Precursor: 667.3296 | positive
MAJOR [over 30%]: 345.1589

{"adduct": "[2M+Na]+", "formula": "C17H23FN2O3", "precursor_ion": "C34H46F2N4NaO6+", "smiles": "COC(=O)C1CCN(C(=O)NC(C)c2ccc(C)c(F)c2)CC1", "name": "methyl 1-{[1-(3-fluoro-4-methylphenyl)ethyl]carbamoyl}piperidine-4-carboxylate", "instrument": "Bruker timsTOF Pro 2", "collision_energy": "stepped 20/40/60 eV", "ccs": "246.7"}
